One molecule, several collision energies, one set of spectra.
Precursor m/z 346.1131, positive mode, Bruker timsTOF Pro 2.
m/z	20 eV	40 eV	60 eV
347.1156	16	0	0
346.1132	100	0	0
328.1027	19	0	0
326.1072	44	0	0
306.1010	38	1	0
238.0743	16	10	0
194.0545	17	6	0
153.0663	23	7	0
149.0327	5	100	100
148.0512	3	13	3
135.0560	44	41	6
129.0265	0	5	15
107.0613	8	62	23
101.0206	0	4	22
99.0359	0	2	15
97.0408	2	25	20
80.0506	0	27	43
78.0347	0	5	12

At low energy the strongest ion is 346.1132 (C13H15F3N5O3+), but at high energy 149.0327 (C5H4F3N2+) outgrows it.
ADDUCT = [M+H]+
FRAGMENTS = 328.1027 C13H13F3N5O2+, 326.1072 C13H14F2N5O3+, 306.1010 C13H13FN5O3+, 194.0545 C6H7F3N3O+, 153.0663 C7H9N2O2+, 149.0327 C5H4F3N2+
FORMULA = C13H14F3N5O3
SMILES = O=C(Cn1ccc(C(F)(F)F)n1)NC1COCC1Oc1cn[nH]c1
